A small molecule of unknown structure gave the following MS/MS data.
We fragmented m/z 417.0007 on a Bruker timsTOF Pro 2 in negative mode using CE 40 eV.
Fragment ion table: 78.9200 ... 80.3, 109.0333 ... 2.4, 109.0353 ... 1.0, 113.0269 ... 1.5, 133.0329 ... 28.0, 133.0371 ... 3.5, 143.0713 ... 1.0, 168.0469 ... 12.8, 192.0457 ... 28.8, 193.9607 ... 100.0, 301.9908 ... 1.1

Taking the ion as [M-H]-, the neutral mass is 417.0007 + 1.0073 = 418.0080 Da.
Elemental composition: C17H12BrFN4O3, +0.7 ppm, RDBE 13.
Main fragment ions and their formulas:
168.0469 C8H7FNO2-, loss of C9H4BrN3O
133.0329 C8H4FN-, loss of C9H7BrN3O3
78.9200 Br-, loss of C17H11FN4O3; bromide
Bond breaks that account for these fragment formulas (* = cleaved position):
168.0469 *Nc1ccc(F)c(C(=O)OC)c1
In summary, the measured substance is COC(=O)c1cc(NC(=O)c2cn(-c3ccccc3Br)nn2)ccc1F, of composition C17H12BrFN4O3.
